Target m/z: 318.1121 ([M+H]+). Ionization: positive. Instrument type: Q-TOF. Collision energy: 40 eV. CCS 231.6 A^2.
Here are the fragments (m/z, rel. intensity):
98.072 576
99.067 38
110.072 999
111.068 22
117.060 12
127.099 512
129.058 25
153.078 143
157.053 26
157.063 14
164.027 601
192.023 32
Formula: C15H16ClN5O
Smiles: Cc1nnc(CNC(=O)Cc2c[nH]c3cc(Cl)ccc23)n1C
Name: 2-(6-chloro-1H-indol-3-yl)-N-[(4,5-dimethyl-4H-1,2,4-triazol-3-yl)methyl]acetamide
